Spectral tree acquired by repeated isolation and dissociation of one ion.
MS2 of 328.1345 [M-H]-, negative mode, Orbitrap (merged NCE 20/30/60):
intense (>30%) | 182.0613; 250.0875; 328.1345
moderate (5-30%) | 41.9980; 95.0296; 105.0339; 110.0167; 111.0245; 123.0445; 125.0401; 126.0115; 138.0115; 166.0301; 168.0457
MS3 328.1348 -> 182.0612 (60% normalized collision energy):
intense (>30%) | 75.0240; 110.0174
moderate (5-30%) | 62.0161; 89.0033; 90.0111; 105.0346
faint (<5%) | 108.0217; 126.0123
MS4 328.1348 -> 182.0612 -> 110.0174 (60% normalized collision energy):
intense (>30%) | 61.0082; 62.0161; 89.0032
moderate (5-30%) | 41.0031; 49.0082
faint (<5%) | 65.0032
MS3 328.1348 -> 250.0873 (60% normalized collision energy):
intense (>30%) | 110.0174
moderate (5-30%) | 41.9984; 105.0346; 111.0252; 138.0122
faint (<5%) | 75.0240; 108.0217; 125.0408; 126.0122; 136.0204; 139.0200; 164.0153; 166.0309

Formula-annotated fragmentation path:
C19H19FNO3- -(C3H7FO)-> C16H12NO2-
Formula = C19H20FNO3
Smiles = Fc1cc(C(=O)NCC(O)(c2ccccc2)C2CC2)ccc1OC
Name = N-(2-cyclopropyl-2-hydroxy-2-phenylethyl)-3-fluoro-4-methoxybenzamide
